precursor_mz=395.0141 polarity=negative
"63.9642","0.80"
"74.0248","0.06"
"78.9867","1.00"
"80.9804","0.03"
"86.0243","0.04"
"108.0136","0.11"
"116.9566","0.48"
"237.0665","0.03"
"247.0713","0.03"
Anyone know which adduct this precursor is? [M-H]-
Which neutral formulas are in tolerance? C13H17ClN2O6S2 (-0.7 ppm), C16H8ClF3N4O3 (-5.9 ppm), C18HF5N6 (+7.8 ppm); 248 CHNOPSFCl formulas within 10 ppm
Deduce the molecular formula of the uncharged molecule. C13H17ClN2O6S2
Identify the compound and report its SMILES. CS(=O)(=O)N(CC(=O)O)CC1CN(C(=O)c2ccc(Cl)s2)CCO1
MS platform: Bruker timsTOF Pro 2
Energy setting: 60 eV
Collision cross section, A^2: 182.2
